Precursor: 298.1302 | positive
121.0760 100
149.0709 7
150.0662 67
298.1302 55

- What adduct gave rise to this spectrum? [M+H]+
- Determine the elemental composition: C15H15N5O2
- Annotated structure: COc1ccc(-c2noc(C3CCc4[nH]ncc4C3)n2)cn1
- Instrument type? Orbitrap ID-X
- CE: NCE 20
